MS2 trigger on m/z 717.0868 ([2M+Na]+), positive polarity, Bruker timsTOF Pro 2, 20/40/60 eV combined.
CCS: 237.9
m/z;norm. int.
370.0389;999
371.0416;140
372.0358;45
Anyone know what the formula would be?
C16H14ClN3O2S
